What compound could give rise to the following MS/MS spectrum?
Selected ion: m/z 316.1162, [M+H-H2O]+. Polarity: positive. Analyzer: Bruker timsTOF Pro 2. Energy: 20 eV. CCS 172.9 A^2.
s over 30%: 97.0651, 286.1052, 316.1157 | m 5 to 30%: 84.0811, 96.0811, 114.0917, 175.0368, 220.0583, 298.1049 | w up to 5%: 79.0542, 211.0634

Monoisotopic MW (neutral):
333.1188
Formula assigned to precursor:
C15H17F3NO3+
For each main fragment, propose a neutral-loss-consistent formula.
286.1052 C14H15F3NO2+, 220.0583 C9H9F3NO2+, 114.0917 C6H12NO+, 97.0651 C6H9O+, 84.0811 C5H10N+
What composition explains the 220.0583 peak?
C9H9F3NO2+
Neutral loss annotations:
CH2O (formaldehyde) to 286.1052
Give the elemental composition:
C15H18F3NO4
How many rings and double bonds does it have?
6
Functional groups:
amide, alcohol, benzene ring, trifluoromethyl
Can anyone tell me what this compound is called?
N-[(4-hydroxyoxan-4-yl)methyl]-2-[4-(trifluoromethoxy)phenyl]acetamide
Structure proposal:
O=C(Cc1ccc(OC(F)(F)F)cc1)NCC1(O)CCOCC1
